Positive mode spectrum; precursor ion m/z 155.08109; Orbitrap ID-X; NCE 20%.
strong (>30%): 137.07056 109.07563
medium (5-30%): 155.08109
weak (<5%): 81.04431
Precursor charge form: [M+H]+
Mass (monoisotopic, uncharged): 154.0742
Which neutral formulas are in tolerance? C7H10N2O2 (-2.7 ppm)
Which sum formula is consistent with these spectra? C7H10N2O2
Based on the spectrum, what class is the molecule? Organoheterocyclic compounds > Azoles
Give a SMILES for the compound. CC(Cc1cnc[nH]1)C(=O)O
